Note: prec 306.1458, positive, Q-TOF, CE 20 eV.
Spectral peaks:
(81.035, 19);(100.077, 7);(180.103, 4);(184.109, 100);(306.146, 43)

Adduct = [M+H]+
Formula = C15H19N3O4
Groups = amide; morpholine; furan
Smiles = Cc1noc(C2CN(C(=O)CCc3ccco3)CC(C)O2)n1
Name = 3-(furan-2-yl)-1-[(2R,6R)-2-methyl-6-(3-methyl-1,2,4-oxadiazol-5-yl)morpholin-4-yl]propan-1-one
